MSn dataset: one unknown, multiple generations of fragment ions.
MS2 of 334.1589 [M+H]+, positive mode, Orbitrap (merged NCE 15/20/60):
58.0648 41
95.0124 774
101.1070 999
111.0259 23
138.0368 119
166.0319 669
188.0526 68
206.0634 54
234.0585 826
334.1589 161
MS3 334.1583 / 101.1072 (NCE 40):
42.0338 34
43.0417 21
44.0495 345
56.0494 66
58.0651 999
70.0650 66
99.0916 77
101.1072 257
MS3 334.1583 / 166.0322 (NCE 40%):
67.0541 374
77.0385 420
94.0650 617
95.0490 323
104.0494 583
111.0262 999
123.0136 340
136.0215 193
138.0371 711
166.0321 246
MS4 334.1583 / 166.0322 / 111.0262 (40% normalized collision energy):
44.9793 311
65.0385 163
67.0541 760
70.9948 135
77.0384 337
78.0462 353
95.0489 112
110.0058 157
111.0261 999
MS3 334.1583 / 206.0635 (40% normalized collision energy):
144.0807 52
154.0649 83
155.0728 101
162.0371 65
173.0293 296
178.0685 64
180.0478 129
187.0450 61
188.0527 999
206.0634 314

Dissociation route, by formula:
C17H24N3O2S+, minus C12H11NO2S gives C5H13N2+
C17H24N3O2S+, minus C9H16N2O gives C8H8NOS+, minus C2HNO gives C6H7S+
C17H24N3O2S+, minus C6H12N2O gives C11H12NOS+
Formula: C17H23N3O2S
Smiles: Cc1sc(NC(=O)c2ccco2)c(CN2CCN(C)CC2)c1C
